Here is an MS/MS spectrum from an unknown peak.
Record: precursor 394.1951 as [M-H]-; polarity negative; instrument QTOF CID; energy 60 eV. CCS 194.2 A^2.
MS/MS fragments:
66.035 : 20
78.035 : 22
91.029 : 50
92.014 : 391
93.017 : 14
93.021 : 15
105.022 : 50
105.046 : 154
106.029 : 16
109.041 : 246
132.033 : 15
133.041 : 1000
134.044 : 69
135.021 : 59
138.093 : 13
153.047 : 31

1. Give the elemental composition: C20H27F2N3O3
2. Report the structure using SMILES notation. O=C(Nc1cccc(OCC(F)F)n1)C1CCC(NC(=O)C2CCCC2)CC1
